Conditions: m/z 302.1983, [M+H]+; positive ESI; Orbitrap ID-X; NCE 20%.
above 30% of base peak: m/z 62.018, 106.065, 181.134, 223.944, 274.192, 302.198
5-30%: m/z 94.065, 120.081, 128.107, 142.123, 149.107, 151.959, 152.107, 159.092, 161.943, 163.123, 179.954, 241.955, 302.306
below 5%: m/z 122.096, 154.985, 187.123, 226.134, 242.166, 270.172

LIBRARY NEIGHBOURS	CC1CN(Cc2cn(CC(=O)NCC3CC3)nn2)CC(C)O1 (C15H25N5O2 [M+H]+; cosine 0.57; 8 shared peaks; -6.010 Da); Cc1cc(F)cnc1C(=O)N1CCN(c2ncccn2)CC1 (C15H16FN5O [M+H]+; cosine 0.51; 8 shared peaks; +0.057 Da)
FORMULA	C16H23N5O
PRECURSOR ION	C16H24N5O+
NEUTRAL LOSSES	CH4O (methanol) to 270.172
SMILES	COC1CCN(Cc2cn(CCc3ccccn3)nn2)CC1
